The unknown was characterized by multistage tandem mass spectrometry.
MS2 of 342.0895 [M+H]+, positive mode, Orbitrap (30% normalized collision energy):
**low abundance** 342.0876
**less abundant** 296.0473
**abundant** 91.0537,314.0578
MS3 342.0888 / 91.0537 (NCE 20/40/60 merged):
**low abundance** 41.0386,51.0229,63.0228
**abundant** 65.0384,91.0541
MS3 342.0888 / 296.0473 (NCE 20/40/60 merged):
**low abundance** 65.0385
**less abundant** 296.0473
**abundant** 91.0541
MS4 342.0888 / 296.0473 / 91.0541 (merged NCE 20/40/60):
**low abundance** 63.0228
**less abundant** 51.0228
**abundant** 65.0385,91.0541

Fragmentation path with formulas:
C19H17ClNO3+, minus C12H10ClNO3 gives C7H7+
C19H17ClNO3+, minus C2H6O gives C17H11ClNO2+, minus C10H4ClNO2 gives C7H7+
FORMULA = C19H16ClNO3
SMILES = CCOC(=O)c1cnc2cc(Cl)ccc2c1OCc1ccccc1
